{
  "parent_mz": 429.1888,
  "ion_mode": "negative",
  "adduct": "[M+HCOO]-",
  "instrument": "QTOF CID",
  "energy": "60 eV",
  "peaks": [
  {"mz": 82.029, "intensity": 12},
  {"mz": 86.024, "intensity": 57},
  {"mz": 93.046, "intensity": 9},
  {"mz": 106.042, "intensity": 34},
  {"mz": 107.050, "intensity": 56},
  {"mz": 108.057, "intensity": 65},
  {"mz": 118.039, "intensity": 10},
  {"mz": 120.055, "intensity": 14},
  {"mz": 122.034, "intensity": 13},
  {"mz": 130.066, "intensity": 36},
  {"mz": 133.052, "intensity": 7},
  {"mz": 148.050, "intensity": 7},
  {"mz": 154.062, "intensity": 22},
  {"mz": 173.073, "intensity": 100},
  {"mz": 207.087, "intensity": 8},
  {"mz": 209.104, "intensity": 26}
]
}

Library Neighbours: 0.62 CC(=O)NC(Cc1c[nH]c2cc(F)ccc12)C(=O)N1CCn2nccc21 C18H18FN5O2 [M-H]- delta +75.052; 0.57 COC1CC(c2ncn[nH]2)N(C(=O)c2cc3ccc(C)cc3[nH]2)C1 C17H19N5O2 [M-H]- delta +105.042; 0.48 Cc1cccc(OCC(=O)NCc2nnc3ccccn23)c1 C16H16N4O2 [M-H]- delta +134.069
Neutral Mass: 384.1910
Formula: C19H24N6O3
Precursor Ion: C20H25N6O5-
Smiles: Cc1ccc(-c2nnc(C(C)Nc3cnn(CC(=O)NCCO)c3)o2)cc1C
